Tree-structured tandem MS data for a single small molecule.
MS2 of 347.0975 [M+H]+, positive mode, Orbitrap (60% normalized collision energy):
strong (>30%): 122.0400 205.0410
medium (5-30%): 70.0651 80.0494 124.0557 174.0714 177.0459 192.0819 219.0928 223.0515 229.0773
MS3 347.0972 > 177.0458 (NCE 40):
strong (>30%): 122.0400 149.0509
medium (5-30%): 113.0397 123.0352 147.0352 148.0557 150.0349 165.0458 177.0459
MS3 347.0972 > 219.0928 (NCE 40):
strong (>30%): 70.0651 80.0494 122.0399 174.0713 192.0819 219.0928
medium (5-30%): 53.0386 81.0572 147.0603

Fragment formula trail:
C16H16FN4O2S+ -(C7H10N2OS)-> C9H6FN2O+
C16H16FN4O2S+ -(C4H4N2OS)-> C12H12FN2O+
Empirical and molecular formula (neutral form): C16H15FN4O2S. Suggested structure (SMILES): C(CC)Oc1cn(-c2ccc(F)cc2)nc1C(=O)Nc1nccs1.
